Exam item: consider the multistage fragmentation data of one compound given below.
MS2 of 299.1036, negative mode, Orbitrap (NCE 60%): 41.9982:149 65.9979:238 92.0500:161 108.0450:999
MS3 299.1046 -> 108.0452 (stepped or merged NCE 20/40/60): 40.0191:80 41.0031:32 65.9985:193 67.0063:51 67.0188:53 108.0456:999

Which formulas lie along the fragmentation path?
C16H15N2O4- -(C10H9NO3)-> C6H6NO-
Which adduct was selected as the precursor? [M-H]-
What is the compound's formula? C16H16N2O4
Canonical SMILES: O=C(O)CCc1ccc(NC(=O)c2cc(C3CC3)on2)cc1
